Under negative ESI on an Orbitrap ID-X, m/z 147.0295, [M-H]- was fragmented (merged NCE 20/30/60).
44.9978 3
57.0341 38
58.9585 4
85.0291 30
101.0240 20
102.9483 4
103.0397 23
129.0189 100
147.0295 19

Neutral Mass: 148.0372
Formula: C5H8O5
Fragments: 129.0189 C5H5O4-, 103.0397 C4H7O3-, 101.0240 C4H5O3-, 85.0291 C4H5O2-, 57.0341 C3H5O-, 44.9978 CHO2-
Class: Organic acids and derivatives > Hydroxy acids and derivatives > Short-chain hydroxy acids and derivatives
Name: (2S)-2-hydroxypentanedioic acid
Smiles: O=C(O)CCC(O)C(=O)O
